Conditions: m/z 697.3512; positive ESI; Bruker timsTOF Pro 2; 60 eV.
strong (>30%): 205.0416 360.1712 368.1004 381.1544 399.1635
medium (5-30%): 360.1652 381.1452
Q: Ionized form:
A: [2M+Na]+
Q: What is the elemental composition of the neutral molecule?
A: C17H24FN3O3
Q: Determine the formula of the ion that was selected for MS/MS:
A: C34H48F2N6NaO6+
